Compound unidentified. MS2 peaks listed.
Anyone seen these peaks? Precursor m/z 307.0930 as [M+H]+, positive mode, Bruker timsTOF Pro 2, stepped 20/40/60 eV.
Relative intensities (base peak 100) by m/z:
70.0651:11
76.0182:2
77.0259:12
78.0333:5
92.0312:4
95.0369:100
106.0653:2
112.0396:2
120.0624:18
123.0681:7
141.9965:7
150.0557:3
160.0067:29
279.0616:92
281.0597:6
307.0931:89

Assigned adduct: [M+H]+. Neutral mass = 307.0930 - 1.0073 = 306.0857 Da.
Elemental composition C12H16F2N2O3S (+2.5 ppm, RDBE 5), picked from 64 formulas within 10 ppm.
Assigned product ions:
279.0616 C10H13F2N2O3S+, loss of ethylene (C2H4)
160.0067 C5H6NO3S+, loss of C7H11F2N
123.0681 C7H9NO+, loss of C5H8F2NO2S
120.0624 C5H8F2N+, loss of C7H9NO3S
95.0369 C5H5NO+, loss of C7H12F2NO2S
77.0259 C5H3N+, loss of C7H14F2NO3S
70.0651 C4H8N+, loss of C8H9F2NO3S
Q: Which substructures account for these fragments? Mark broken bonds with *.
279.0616 *Oc1ccc(S(=O)(=O)N(CC(F)F)C2CC2)cn1
160.0067 *Oc1ccc(S(*)(=O)=O)cn1
123.0681 *c1ccc(OCC)nc1
120.0624 *N(CC(F)F)C1CC1
Correct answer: CCOc1ccc(S(=O)(=O)N(CC(F)F)C2CC2)cn1 with formula C12H16F2N2O3S
